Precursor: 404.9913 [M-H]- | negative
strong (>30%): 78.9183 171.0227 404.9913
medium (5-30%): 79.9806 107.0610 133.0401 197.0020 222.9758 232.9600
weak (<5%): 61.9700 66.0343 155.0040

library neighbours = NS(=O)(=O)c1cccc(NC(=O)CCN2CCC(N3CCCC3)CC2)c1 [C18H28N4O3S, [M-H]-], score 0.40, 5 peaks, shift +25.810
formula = C17H15BrN2O3S
fragments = 171.0227 C6H7N2O2S-, 79.9806 H2NO2S-, 78.9183 Br-
groups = amide; sulfonamide; benzene ring; aryl bromide
smiles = NS(=O)(=O)c1cccc(NC(=O)C2C3Cc4c(Br)cccc4C32)c1
instrument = Orbitrap ID-X
collision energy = NCE 20/45/60 merged
